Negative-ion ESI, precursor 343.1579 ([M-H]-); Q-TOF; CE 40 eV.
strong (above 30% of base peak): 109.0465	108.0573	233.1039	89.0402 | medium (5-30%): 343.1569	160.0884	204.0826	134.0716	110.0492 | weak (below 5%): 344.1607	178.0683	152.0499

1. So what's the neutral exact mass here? 344.1649
2. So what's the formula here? C18H21FN4O2
3. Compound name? 3-fluoro-2-methyl-N-[(3S,4S)-3-[(2-methylpyrimidin-4-yl)amino]oxan-4-yl]benzamide
4. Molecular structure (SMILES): c1cc(NC2COCCC2NC(=O)c2cccc(F)c2C)nc(C)n1
